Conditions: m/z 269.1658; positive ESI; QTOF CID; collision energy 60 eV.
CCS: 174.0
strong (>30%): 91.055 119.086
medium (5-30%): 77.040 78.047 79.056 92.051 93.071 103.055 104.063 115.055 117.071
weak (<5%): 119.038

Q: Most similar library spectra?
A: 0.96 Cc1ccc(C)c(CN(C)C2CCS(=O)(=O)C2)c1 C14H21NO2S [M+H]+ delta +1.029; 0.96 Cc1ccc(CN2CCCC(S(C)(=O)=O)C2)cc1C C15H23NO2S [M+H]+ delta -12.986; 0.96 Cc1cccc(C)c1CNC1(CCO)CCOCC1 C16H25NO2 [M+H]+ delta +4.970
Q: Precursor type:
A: [M+H]+
Q: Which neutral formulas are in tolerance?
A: C14H21FN2O2 (-0.7 ppm), C9H22ClFN6 (+2.5 ppm), C7H21FN8S (-3.2 ppm), C17H20N2O (+3.6 ppm), C12H26FO3P (-6.8 ppm); 14 CHNOPSFCl formulas within 10 ppm
Q: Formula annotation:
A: C17H20N2O
Q: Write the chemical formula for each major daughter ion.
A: 119.086 C9H11+; 104.063 C8H8+; 103.055 C8H7+; 91.055 C7H7+; 77.040 C6H5+
Q: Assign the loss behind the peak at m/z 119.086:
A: C8H10N2O
Q: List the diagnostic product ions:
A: 91.055 = benzyl/tropylium, 77.040 = phenyl
Q: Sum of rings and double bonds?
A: 9
Q: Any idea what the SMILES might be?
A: CNC(=O)c1ccc(NCc2ccc(C)c(C)c2)cc1
